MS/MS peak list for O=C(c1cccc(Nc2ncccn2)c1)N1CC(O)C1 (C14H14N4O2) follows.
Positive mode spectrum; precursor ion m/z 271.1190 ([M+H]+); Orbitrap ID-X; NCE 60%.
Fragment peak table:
56.013(3)
92.049(5)
116.049(2)
143.060(14)
169.064(2)
170.071(100)
198.066(3)
